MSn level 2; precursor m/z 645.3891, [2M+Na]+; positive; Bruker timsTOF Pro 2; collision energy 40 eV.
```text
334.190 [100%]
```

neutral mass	311.1998
formula	C19H25N3O
fragments	334.190 C19H25N3NaO+
